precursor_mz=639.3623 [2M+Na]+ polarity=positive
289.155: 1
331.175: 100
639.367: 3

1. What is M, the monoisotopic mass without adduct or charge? 308.1848
2. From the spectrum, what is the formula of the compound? C15H24N4O3
3. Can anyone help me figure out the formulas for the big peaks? 331.175 C15H24N4NaO3+
4. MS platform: Bruker timsTOF Pro 2
5. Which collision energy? 20 eV
6. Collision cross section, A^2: 245.0
